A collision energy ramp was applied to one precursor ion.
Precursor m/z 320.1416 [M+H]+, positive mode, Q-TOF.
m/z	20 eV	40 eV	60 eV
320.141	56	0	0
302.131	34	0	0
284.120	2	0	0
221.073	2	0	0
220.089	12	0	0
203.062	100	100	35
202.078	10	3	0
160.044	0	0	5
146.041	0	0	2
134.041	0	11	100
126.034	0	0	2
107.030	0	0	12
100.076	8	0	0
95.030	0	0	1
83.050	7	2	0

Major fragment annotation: 302.131 C16H17FN3O2+; 220.089 C11H11FN3O+; 203.062 C11H8FN2O+
What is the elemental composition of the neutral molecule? C16H18FN3O3
Write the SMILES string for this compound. Cn1nc(C(=O)NC2CCOCC2O)cc1-c1ccc(F)cc1
